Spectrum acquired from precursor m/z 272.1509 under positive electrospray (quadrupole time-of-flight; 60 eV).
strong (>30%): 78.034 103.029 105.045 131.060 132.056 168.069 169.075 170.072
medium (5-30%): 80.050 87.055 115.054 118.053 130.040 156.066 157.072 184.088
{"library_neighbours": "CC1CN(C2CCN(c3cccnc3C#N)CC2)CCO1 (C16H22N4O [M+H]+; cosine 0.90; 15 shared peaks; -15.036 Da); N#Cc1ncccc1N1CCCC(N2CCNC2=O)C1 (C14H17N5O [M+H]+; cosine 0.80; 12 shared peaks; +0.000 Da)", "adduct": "[M+H]+", "candidate_formulas": "C14H17N5O (+1.2 ppm), C10H22FNO6 (+1.9 ppm), C14H25NS2 (+2.9 ppm), C12H22N3O2P (-4.9 ppm), C9H23FN3O3P (-9.2 ppm); 15 CHNOPSFCl formulas within 10 ppm", "formula": "C14H17N5O", "precursor_ion": "C14H18N5O+", "smiles": "N#Cc1ncccc1N1CCC(N2CCNC2=O)CC1"}
